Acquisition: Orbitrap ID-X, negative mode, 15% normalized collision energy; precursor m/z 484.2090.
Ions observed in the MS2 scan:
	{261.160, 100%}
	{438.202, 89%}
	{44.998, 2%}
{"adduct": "[M+HCOO]-", "candidate_formulas": "C24H29N3O5 (+0.2 ppm), C22H31F2N3O2S (+0.7 ppm), C14H27F2N9O5 (+1.1 ppm); 59 CHNOPSFCl formulas within 5 ppm", "formula": "C24H29N3O5", "smiles": "COc1cccc(CNC(=O)C2(C)CCCN(C(=O)Nc3ccc4c(c3)OCCO4)C2)c1", "name": "N1-(2,3-DIHYDRO-1,4-BENZODIOXIN-6-YL)-N3-[(3-METHOXYPHENYL)METHYL]-3-METHYLPIPERIDINE-1,3-DICARBOXAMIDE"}
